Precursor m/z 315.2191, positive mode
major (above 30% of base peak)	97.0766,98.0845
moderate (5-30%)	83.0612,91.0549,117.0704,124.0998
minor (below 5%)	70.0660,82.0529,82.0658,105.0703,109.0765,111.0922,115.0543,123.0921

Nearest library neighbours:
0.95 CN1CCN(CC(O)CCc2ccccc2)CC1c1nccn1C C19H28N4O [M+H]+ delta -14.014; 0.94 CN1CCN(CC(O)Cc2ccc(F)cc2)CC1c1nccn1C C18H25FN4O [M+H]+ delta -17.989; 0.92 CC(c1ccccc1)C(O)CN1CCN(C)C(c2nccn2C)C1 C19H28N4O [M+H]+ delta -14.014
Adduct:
[M+H]+
If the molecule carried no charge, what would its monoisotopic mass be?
314.2107
Formula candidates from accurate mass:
C16H31N2O2P (-1.6 ppm), C10H28ClFN8 (+2.8 ppm), C18H26N4O (+3.7 ppm), C8H24F2N10O (+5.0 ppm), C13H26F4N4 (+7.8 ppm); 13 CHNOPSFCl formulas within 10 ppm
Give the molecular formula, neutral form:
C18H26N4O
Parent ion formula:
C18H27N4O+
Fragmentation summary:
124.0998 C7H12N2+; 98.0845 C5H10N2+; 97.0766 C5H9N2+; 91.0549 C7H7+; 83.0612 C4H7N2+
Give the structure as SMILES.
CN1CCN(CC(O)Cc2ccccc2)CC1c1nccn1C
Compound:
(2R)-1-[4-methyl-3-(1-methyl-1H-imidazol-2-yl)piperazin-1-yl]-3-phenylpropan-2-ol
Instrument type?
Bruker timsTOF Pro 2
CE:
60 eV
CCS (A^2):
176.5
